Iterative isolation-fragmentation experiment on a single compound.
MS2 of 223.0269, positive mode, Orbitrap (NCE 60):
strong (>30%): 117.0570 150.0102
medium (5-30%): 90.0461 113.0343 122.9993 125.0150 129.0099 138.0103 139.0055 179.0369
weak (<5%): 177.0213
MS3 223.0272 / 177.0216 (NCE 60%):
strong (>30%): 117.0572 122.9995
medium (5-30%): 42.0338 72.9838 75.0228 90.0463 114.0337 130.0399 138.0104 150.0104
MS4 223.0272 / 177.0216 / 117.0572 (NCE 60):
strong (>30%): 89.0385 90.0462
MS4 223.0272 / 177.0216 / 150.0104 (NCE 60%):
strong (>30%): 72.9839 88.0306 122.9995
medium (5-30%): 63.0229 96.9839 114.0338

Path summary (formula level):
C10H8ClN2O2+, minus CH2O2 gives C9H6ClN2+, minus CHN gives C8H5ClN+
Identify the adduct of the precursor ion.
[M+H]+
What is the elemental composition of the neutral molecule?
C10H7ClN2O2
What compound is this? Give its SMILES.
O=C(O)c1cncn1-c1ccccc1Cl
